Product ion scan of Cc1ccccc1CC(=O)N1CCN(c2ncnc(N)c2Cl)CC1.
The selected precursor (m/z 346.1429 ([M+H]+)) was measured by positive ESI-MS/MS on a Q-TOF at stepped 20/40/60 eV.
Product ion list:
Tall, over 30%: m/z 346.1436 [C17H21ClN5O+],214.0858 [C8H13ClN5+],171.0436 [C6H8ClN4+],105.0704 [C8H9+]
Medium, 5 to 30%: m/z 144.0327,109.0640,103.0546 [C8H7+],79.0548 [C6H7+],77.0391 [C6H5+]
Short, up to 5%: m/z 197.0591 [C8H10ClN4+],145.0292 [C4H6ClN4+]
